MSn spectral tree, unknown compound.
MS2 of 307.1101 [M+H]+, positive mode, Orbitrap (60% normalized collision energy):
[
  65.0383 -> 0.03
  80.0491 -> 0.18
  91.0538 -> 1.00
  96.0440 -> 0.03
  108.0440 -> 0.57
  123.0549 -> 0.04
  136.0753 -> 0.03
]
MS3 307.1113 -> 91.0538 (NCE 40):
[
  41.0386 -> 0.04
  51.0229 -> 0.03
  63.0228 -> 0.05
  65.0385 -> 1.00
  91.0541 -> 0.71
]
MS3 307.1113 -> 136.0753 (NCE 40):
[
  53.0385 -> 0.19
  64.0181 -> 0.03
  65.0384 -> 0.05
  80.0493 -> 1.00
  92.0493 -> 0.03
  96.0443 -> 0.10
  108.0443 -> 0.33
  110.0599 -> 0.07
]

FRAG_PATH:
C15H19N2O3S+ -(C8H12N2O3S)-> C7H7+
C15H19N2O3S+ -(C7H9NO2S)-> C8H10NO+
Formula	C15H18N2O3S
Name	N-[(2-ETHOXYPYRIDIN-3-YL)METHYL]-1-PHENYLMETHANESULFONAMIDE
Smiles	CCOc1ncccc1CNS(=O)(=O)Cc1ccccc1
